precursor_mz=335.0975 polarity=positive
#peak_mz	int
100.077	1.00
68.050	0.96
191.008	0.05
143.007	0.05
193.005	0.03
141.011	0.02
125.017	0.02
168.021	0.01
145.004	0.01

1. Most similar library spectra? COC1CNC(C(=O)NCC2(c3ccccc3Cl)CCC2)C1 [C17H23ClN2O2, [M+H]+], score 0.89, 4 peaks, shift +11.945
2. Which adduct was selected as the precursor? [M+H]+
3. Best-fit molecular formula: C14H17ClF2N2O3
4. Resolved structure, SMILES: c1cc(Cl)cc(CNC(=O)C2CC(OC)CN2)c1OC(F)F
5. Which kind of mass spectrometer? Bruker timsTOF Pro 2
6. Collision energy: 40 eV
7. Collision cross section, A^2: 173.3
